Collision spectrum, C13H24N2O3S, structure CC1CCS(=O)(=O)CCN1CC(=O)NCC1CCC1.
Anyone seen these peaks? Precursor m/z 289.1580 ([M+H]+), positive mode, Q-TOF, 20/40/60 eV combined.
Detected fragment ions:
large (> 30 %): m/z 176.075,289.159
medium (5–30 %): m/z 104.017,122.028
